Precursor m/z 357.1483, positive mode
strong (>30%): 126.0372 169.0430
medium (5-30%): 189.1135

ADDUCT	[M+H]+
FORMULA	C17H20N6OS
FRAGMENTS	189.1135 C10H13N4+; 169.0430 C7H9N2OS+; 126.0372 C6H8NS+
RDBE	11
SMILES	Cc1csc(C(C)NC(=O)N2CCN(c3ccc(C#N)cn3)CC2)n1
INSTRUMENT	Orbitrap ID-X
COLLISION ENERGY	20% (normalized)
